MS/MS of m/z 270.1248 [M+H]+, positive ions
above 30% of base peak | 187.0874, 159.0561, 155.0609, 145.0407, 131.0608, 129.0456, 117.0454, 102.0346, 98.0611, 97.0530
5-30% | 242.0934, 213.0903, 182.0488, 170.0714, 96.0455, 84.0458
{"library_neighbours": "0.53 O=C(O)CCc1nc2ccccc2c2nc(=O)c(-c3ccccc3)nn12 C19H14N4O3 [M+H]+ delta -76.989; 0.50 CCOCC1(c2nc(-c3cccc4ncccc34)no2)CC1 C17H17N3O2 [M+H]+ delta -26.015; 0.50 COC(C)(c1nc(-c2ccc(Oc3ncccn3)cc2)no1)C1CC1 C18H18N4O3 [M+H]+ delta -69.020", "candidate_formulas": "C12H16FN3O3 (-0.2 ppm), C13H20NO3P (-2.1 ppm), C15H15N3O2 (+4.1 ppm), C9H17F2N3O4 (-4.4 ppm), C12H19N3O2S (-8.5 ppm); 19 CHNOPSFCl formulas within 10 ppm", "formula": "C15H15N3O2", "fragments": "187.0874 C11H11N2O+; 155.0609 C10H7N2+; 145.0407 C8H5N2O+", "smiles": "CCN(C(=O)c1oc(C)nc1C)c1ccc(C#N)cc1", "instrument": "Bruker timsTOF Pro 2", "collision_energy": "40 eV", "ccs": "167.2"}
